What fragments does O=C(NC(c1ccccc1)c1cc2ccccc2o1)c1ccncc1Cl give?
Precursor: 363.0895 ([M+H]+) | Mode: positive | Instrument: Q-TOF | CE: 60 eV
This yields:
peak 178.0783 I=100
peak 207.0809 I=43
peak 177.0698 I=7
peak 114.0110 I=6
peak 104.0501 I=5
peak 176.0628 I=2
peak 206.0720 I=2
peak 205.0662 I=2
